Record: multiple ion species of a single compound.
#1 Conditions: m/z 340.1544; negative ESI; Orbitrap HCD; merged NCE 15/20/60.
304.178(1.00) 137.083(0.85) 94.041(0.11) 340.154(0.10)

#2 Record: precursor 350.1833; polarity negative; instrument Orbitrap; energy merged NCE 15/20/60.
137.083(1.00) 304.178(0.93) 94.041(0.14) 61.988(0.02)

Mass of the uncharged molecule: 305.1850 from 340.1544 as [M+Cl]-; 305.1851 from 350.1833 as [M+HCOO]-.
Which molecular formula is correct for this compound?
C15H23N5O2
Main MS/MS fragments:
from the [M+HCOO]- precursor, 304.178 C15H22N5O2-; 137.083 C6H9N4-; 94.041 C4H4N3-
Report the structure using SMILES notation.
CC(=O)NC1(C(=O)N2CCC(c3ncn[nH]3)C2)CCCCC1
